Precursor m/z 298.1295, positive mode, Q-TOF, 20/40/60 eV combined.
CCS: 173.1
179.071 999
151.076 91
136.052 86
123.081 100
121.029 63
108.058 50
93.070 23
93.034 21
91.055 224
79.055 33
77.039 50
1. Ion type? [M+H]+
2. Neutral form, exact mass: 297.1212
3. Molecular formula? C14H19NO6
4. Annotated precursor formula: C14H20NO6+
5. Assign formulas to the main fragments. 179.071 C10H11O3+, 151.076 C9H11O2+, 136.052 C8H8O2+, 123.081 C8H11O+, 91.055 C7H7+
6. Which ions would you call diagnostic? 77.039 = phenyl
7. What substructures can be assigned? carboxylic acid, amide, alcohol, methoxy, benzene ring
8. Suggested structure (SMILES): COc1cc(C(=O)NCC(C)(O)C(=O)O)cc(OC)c1C
